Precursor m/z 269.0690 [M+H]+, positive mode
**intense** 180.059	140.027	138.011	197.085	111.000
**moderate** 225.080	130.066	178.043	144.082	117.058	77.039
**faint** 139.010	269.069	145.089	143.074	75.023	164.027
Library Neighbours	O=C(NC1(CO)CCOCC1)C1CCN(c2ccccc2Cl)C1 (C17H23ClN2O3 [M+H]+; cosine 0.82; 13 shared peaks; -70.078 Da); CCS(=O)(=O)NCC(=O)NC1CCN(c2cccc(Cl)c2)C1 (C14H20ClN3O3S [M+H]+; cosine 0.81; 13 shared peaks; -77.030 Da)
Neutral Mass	268.0615
Formula	C12H13ClN2O3
Precursor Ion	C12H14ClN2O3+
Name	{[1-(2-chlorophenyl)pyrrolidin-3-yl]carbamoyl}formic acid
Smiles	O=C(O)C(=O)NC1CCN(c2ccccc2Cl)C1
Instrument	Bruker timsTOF Pro 2
Collision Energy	20/40/60 eV combined
Ccs	155.6
